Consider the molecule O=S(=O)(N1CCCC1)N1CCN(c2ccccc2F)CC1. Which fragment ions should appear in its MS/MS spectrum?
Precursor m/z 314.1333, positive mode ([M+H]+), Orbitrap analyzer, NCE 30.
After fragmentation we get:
1) (56.0494,6) C3H6N+
2) (138.0712,19) C8H9FN+
3) (152.0869,3) C9H11FN+
4) (177.0823,2) C10H10FN2+
5) (179.0978,100) C10H12FN2+
6) (180.1057,21)
7) (243.0598,27) C10H12FN2O2S+
8) (314.1328,7) C14H21FN3O2S+
